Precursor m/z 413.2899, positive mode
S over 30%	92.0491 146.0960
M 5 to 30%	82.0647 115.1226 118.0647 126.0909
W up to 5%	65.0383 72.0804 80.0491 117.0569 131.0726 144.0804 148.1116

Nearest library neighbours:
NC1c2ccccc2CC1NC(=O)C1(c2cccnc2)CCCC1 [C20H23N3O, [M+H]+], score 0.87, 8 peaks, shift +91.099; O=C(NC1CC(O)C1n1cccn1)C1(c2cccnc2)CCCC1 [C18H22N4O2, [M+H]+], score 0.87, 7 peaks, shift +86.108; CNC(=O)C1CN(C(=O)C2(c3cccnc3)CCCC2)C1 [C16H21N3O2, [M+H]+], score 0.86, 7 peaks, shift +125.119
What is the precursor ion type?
[M+H]+
What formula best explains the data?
C24H36N4O2
Annotated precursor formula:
C24H37N4O2+
Structure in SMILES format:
c1ncccc1C1(C(=O)N2CCC(CC(=O)N3CCN(CC)CC3)CC2)CCCC1
Instrument:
Orbitrap ID-X
Which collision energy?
NCE 60
